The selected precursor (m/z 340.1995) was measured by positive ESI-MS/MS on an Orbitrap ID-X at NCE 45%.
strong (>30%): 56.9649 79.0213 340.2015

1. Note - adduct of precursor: [M+Na]+
2. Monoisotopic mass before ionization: 317.2103
3. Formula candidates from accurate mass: C18H27N3O2 (-0.2 ppm), C8H25F2N9O2 (+1.1 ppm), C11H27N9S (-2.3 ppm), C13H28ClN7 (+2.5 ppm); 7 CHNOPSFCl formulas within 5 ppm
4. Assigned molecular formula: C18H27N3O2
5. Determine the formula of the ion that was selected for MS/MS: C18H27N3NaO2+
